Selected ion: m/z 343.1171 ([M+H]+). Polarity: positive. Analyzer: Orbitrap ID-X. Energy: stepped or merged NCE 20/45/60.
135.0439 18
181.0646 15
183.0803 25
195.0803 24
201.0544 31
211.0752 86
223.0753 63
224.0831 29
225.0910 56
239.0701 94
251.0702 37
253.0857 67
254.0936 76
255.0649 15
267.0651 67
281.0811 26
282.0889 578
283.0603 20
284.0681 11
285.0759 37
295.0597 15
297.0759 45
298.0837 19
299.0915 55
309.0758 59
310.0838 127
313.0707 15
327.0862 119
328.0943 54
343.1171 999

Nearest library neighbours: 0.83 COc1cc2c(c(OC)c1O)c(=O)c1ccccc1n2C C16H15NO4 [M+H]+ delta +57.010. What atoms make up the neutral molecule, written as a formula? C19H18O6. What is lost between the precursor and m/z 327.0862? CH4. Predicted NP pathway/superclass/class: Shikimates and Phenylpropanoids; Flavonoids; Flavonols. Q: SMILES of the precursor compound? COc1ccc(-c2oc3cc(OC)cc(OC)c3c(=O)c2OC)cc1. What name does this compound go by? Tetramethylkaempferol. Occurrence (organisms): Kaempferia parviflora.
